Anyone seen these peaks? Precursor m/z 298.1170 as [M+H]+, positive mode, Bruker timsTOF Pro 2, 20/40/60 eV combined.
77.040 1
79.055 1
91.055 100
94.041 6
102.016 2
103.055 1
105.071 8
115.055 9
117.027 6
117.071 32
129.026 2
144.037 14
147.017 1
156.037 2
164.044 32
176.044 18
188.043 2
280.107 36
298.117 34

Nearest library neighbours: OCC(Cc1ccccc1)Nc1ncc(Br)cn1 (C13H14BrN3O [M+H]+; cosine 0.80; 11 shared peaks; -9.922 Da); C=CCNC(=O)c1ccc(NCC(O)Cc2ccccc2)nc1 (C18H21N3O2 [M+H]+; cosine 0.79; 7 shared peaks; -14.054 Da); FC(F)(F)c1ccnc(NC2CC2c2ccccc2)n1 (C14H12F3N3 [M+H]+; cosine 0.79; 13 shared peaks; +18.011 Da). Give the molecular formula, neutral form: C14H14F3N3O. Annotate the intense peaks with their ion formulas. 280.107 C14H13F3N3+; 176.044 C6H5F3N3+; 164.044 C5H5F3N3+. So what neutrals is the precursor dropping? H2O (water) to 280.107. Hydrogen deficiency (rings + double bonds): 8. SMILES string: c1cc(C(F)(F)F)nc(NC(CO)Cc2ccccc2)n1.
